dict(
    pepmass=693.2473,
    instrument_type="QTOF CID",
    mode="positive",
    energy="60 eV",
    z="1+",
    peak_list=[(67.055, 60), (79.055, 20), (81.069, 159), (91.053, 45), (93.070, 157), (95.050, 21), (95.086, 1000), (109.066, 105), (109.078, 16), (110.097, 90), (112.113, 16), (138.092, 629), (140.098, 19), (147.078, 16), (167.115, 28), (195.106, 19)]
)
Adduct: [2M+H]+
Formula: C17H19ClN4O2
Rdbe: 10
Smiles: O=C(NCc1nc(-c2cccc(Cl)c2)no1)N1CCC2(CCC2)C1
